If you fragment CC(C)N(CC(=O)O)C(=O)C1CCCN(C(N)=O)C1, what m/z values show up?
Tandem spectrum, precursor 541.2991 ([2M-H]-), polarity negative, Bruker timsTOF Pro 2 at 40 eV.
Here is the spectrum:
mz <- c(116.0714, 154.1254, 226.1547, 227.1401, 270.1459)
intensity <- c(15, 5, 4, 12, 100)
